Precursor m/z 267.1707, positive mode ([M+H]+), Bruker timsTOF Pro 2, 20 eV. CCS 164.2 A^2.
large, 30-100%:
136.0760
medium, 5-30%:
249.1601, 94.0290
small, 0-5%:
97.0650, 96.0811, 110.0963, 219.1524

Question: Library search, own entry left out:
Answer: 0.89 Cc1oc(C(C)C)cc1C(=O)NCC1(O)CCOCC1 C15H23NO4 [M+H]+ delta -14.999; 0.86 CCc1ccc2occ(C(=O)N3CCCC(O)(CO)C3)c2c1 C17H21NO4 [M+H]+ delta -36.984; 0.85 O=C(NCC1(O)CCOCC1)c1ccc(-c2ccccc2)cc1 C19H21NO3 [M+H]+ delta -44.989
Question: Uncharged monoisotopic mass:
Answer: 266.1630
Question: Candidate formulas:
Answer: C14H22N2O3 (+1.4 ppm), C11H23FN2O4 (-2.9 ppm), C7H19FN8O2 (+7.2 ppm), C12H19FN6 (-7.9 ppm), C14H22F4 (-8.8 ppm); 12 CHNOPSFCl formulas within 10 ppm
Question: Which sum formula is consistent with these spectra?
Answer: C14H22N2O3
Question: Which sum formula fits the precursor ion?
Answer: C14H23N2O3+
Question: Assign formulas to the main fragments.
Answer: 249.1601 C14H21N2O2+, 136.0760 C8H10NO+, 94.0290 C5H4NO+
Question: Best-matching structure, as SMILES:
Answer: CC(C)n1cccc1C(=O)NCC1(O)CCOCC1
